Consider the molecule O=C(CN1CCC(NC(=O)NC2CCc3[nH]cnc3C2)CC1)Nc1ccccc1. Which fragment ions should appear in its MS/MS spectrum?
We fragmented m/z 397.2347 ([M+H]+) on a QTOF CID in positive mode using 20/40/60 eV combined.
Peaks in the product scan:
96.081=172
106.066=155
121.077=264
138.104=898
139.089=860
164.083=195
260.140=999
397.236=326
CCS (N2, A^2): 195.6
